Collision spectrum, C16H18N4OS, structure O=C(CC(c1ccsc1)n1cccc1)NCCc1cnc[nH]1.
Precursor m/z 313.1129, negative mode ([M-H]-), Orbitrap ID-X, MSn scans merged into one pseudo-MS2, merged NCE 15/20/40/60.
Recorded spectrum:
mz 41.9983 intens 411
mz 66.0344 intens 85
mz 81.0457 intens 332
mz 93.0457 intens 110
mz 110.0723 intens 23
mz 152.0175 intens 644
mz 246.0704 intens 999
